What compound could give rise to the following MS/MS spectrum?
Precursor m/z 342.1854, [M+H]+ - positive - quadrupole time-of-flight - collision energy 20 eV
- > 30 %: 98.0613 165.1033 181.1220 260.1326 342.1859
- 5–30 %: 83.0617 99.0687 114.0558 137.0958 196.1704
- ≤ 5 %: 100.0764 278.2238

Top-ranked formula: C16H27N3O3S. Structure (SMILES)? Cn1cc(C2OCCCC2NS(=O)(=O)CC2CCCCC2)cn1.
